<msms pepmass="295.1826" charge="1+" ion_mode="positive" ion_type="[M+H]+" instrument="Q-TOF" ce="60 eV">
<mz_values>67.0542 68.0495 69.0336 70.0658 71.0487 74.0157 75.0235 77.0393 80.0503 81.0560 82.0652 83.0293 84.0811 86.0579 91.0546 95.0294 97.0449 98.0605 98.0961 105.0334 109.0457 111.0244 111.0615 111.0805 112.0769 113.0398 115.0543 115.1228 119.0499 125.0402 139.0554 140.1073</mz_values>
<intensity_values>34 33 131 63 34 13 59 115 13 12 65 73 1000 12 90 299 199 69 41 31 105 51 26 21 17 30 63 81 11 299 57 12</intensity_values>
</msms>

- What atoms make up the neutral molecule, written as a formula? C16H23FN2O2
- Can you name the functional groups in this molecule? amide; secondary amine; benzene ring; pyrrolidine; aryl fluoride
- Molecular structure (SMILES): CNCC1CCN(C(=O)CCCOc2ccccc2F)C1
